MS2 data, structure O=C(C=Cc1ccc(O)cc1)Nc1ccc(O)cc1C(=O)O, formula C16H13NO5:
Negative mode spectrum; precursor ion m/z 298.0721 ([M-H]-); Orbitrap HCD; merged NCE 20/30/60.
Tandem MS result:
m/z (Th);INTENSITY;assignment
78.0346;11;C5H4N-
106.0297;13;C6H4NO-
134.0248;39;C7H4NO2-
145.0296;9;C9H5O2-
159.0326;8;C9H5NO2-
160.0405;41;C9H6NO2-
178.0146;12;C8H4NO4-
212.0715;9;
226.0870;22;C14H12NO2-
236.0711;11;C15H10NO2-
254.0814;100;C15H12NO3-
298.0707;74;C16H12NO5-
